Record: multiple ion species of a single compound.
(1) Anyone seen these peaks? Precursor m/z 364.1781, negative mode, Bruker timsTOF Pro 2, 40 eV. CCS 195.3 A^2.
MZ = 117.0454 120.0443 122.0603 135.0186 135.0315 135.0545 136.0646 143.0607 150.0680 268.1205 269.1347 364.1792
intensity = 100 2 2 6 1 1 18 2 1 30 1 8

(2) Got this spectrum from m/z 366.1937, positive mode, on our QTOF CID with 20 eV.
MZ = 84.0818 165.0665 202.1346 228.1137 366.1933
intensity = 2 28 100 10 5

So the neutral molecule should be 365.1854 from 364.1781 as [M-H]-; 365.1864 from 366.1937 as [M+H]+.
FORMULA	C20H23N5O2
FRAGMENTS	from the [M-H]- precursor, 268.1205 C14H14N5O-, 135.0186 C6H3N2O2-, 117.0454 C7H5N2-
SMILES	O=C(Nc1noc2c1CCCC2)N1CCC(n2ncc3ccccc32)CC1
NAME	4-(1H-indazol-1-yl)-N-(4,5,6,7-tetrahydro-1,2-benzoxazol-3-yl)piperidine-1-carboxamide
